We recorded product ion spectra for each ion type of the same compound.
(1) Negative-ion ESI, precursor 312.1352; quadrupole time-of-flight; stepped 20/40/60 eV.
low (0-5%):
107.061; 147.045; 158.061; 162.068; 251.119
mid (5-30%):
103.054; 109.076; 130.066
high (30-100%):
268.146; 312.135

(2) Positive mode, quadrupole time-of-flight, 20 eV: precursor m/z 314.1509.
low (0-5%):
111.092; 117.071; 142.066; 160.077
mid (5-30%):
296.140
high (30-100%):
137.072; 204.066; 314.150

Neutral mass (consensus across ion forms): 313.1425 from 312.1352 as [M-H]-; 313.1436 from 314.1509 as [M+H]+
1. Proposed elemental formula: C17H19N3O3
2. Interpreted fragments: from the [M+H]+ precursor, 296.140 C17H18N3O2+; 204.066 C11H10NO3+; 137.072 C7H9N2O+; 111.092 C6H11N2+
3. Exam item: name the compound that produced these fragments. 2-(1,3,5-trimethyl-1H-pyrazole-4-carbonyl)-1,2,3,4-tetrahydroisoquinoline-8-carboxylic acid
4. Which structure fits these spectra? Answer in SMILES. Cc1nn(C)c(C)c1C(=O)N1CCc2cccc(C(=O)O)c2C1
